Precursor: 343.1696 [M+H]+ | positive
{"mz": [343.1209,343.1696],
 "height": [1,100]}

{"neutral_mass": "342.1627", "formula": "C17H22N6S", "instrument": "Orbitrap ID-X", "collision_energy": "NCE 20%"}
